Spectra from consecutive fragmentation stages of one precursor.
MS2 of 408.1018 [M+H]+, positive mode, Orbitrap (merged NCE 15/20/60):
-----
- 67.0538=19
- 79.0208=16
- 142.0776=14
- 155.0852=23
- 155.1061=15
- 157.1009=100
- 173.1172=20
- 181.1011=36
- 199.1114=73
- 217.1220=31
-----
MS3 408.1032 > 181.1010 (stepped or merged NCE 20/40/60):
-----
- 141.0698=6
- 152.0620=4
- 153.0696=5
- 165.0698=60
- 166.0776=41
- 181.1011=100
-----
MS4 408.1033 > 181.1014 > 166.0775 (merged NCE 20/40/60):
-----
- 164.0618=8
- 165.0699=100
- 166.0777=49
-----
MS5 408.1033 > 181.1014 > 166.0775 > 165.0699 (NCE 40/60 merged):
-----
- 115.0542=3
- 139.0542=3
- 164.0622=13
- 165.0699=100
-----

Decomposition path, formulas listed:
C20H23ClNO4S+ -(C6H10ClNO4S)-> C14H13+ -(CH3)-> C13H10+ -(H)-> C13H9+
Predicted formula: C20H22ClNO4S. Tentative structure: Cc1ccc2c(c1CCC(=O)O)CCC(NS(=O)(=O)c1ccc(Cl)cc1)C2. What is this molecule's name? terutroban.
